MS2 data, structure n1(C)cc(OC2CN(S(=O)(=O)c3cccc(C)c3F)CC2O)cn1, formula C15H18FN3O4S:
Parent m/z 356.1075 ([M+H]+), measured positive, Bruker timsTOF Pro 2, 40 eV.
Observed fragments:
|mass|RelativeIntensity %|
|-----|-----|
|68.050|3|
|83.030|6|
|83.061|4|
|84.045|2|
|86.061|7|
|97.041|4|
|98.048|5|
|99.056|28|
|109.011|2|
|109.045|100|
|125.040|25|
|129.018|2|
|137.052|3|
|137.072|3|
|141.067|2|
|149.072|5|
|164.083|3|
|173.008|42|
|191.018|3|
|240.050|3|
Collision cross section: 174.5
